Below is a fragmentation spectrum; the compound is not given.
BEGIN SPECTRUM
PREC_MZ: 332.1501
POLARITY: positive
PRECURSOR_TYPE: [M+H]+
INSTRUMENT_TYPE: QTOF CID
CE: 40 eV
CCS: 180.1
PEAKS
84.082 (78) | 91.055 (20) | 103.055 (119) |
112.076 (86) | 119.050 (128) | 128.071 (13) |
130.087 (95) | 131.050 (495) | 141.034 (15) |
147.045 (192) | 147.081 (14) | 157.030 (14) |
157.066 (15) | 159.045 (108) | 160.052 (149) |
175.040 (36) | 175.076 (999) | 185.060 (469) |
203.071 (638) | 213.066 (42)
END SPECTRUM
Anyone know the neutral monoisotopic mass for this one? 331.1420. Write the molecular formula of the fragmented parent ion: C18H22NO5+. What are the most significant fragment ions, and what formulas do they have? 203.071 C12H11O3+; 185.060 C12H9O2+; 175.076 C11H11O2+; 160.052 C10H8O2+; 147.045 C9H7O2+; 131.050 C9H7O+; 119.050 C8H7O+; 103.055 C8H7+. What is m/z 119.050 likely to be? C8H7O+. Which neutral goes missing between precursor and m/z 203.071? C6H11NO2. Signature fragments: 84.082 = tetrahydropyridinium (piperidine type). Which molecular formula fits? C18H21NO5. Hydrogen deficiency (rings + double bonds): 9. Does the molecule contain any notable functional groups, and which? carboxylic acid; amide; benzene ring; piperidine. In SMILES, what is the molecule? O=C(O)C1CCCN(C(=O)C2CC2c2ccc3c(c2)OCCO3)C1.
